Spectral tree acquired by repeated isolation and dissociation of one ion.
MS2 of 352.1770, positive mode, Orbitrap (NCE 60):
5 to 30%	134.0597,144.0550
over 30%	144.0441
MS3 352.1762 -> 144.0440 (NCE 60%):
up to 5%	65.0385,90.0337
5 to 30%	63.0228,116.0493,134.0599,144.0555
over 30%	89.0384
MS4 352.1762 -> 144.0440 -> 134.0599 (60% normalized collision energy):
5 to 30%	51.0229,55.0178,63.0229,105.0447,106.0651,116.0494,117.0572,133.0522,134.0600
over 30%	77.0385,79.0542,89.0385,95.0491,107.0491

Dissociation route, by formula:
C19H22N5O2+ -(C10H16N4O)-> C9H6NO+
adduct	[M+H]+
formula	C19H21N5O2
smiles	n1cc(OC2CCN(C(=O)c3ccc4[nH]ccc4c3)C2)nc(N(C)C)c1
